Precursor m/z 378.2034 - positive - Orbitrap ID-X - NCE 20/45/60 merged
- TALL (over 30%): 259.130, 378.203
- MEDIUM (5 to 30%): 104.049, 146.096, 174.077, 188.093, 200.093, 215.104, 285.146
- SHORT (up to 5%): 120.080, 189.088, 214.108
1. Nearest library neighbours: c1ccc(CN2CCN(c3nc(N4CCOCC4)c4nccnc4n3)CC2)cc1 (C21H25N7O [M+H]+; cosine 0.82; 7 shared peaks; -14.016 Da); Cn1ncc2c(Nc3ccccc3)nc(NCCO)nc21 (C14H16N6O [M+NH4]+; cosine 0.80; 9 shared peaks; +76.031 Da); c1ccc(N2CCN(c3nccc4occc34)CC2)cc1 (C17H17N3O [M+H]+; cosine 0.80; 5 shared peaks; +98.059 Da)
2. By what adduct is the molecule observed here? [M+H]+
3. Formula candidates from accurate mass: C16H28FN3O6 (-0.2 ppm), C20H31N3S2 (+0.5 ppm), C20H23N7O (-0.8 ppm), C14H28ClF4N5 (-2.2 ppm); 27 CHNOPSFCl formulas within 5 ppm
4. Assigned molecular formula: C20H23N7O
5. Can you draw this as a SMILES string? c1ccc(N2CCN(c3nc(N4CCOCC4)c4nccnc4n3)CC2)cc1
6. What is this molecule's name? 4-[2-(4-phenylpiperazinyl)pteridin-4-yl]morpholine
